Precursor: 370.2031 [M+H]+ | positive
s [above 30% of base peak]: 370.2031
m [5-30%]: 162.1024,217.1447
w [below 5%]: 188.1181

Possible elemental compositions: C13H32N5O3PS (-1.4 ppm), C20H24FN5O (-1.8 ppm), C14H32ClN5O2S (-1.9 ppm), C15H27N7O2S (+3.1 ppm), C22H28ClN3 (-3.7 ppm); 23 CHNOPSFCl formulas within 5 ppm
Composition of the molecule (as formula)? C20H24FN5O
Translate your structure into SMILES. n1nc(N2CCN(CC(=O)NCc3ccc(F)cc3)CC2)ccc1C1CC1
Which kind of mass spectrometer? Orbitrap ID-X
Which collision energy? NCE 20%
